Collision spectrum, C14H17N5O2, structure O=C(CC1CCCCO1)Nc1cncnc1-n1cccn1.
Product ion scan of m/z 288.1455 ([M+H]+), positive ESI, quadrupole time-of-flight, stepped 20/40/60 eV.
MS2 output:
(67.0543 5)(C5H7+)  (69.0447 9)(C3H5N2+)  (81.0450 4)(C4H5N2+)  (81.0699 2)(C6H9+)  (85.0648 41)(C5H9O+)  (94.0402 6)(C4H4N3+)  (95.0245 5)  (95.0478 4)(C6H7O+)  (108.0557 13)(C5H6N3+)  (121.0513 6)  (122.0590 3)(C7H8NO+)  (132.0561 3)(C7H6N3+)  (135.0668 33)  (136.0512 22)(C6H6N3O+)  (159.0670 2)  (162.0779 99)(C7H8N5+)  (188.0573 11)(C8H6N5O+)  (193.0973 3)  (220.1081 10)(C11H14N3O2+)  (288.1460 100)(C14H18N5O2+)
CCS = 166.6
